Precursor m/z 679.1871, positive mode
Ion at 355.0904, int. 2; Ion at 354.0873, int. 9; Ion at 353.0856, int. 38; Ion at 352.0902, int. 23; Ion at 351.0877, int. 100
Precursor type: [2M+Na]+. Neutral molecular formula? C18H17ClN2O2. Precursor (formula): C36H34Cl2N4NaO4+. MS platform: Bruker timsTOF Pro 2. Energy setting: 20/40/60 eV combined. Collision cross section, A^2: 251.3.
